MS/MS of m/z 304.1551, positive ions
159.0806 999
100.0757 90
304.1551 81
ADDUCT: [M+H]+
FORMULA: C17H21NO4
SMILES: O=C(NC1(C(=O)O)CCOCC1)c1ccc(C2CCC2)cc1
INSTRUMENT: Orbitrap ID-X
COLLISION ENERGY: NCE 15
